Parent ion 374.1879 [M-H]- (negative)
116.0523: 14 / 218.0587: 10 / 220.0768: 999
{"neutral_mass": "375.1947", "formula": "C23H25N3O2", "fragments": "220.0768 C15H10NO-", "smiles": "COc1ccc(C(CNC(=O)C23CC(CN2)C3)c2c[nH]c3ccccc23)cc1", "instrument": "Bruker timsTOF Pro 2", "collision_energy": "60 eV", "ccs": "195.8"}
